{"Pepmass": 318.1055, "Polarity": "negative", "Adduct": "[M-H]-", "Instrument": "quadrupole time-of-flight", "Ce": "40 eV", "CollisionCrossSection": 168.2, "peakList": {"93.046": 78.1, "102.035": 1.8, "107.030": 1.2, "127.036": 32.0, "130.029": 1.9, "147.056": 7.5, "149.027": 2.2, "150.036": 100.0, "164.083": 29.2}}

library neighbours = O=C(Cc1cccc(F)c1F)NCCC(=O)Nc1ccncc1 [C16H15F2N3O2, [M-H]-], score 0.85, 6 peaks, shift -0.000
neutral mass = 319.1132
candidate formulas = C16H15F2N3O2 (-1.4 ppm), C10H17F4N3O4 (-8.6 ppm), C8H20ClF2N7S (-9.3 ppm); 52 CHNOPSFCl formulas within 10 ppm
formula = C16H15F2N3O2
fragments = 164.083 C8H10N3O-; 150.036 C8H5FNO-; 147.056 C8H7N2O-; 127.036 C7H5F2-; 93.046 C5H5N2-
smiles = O=C(Cc1c(F)cccc1F)NCCC(=O)Nc1ccncc1
name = 3-[2-(2,6-difluorophenyl)acetamido]-N-(pyridin-4-yl)propanamide
